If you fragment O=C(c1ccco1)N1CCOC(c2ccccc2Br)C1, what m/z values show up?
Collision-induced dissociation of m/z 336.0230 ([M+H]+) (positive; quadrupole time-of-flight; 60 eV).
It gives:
95.014,"100.0";
103.056,"3.3";
115.055,"4.5";
116.062,"2.4";
128.063,"3.2";
130.066,"11.2";
141.071,"13.6";
144.081,"3.8";
154.950,"2.8";
168.965,"2.4";
169.066,"2.4"
